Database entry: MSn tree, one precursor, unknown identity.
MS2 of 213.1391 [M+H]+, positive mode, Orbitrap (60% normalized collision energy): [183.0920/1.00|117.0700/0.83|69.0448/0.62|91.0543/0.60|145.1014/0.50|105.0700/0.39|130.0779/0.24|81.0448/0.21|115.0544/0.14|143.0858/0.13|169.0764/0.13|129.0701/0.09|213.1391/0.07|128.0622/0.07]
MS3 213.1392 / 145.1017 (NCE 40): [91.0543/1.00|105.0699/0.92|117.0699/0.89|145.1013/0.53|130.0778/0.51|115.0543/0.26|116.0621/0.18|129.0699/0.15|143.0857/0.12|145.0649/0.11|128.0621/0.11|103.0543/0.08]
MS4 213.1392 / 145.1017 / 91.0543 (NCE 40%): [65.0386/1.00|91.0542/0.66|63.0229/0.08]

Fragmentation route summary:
C14H17N2+, minus C3H4N2 gives C11H13+, minus C4H6 gives C7H7+
- Predicted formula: C14H16N2
- Molecular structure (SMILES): CCC1(c2cnc[nH]2)Cc2ccccc2C1
- Name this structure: Atipamezole
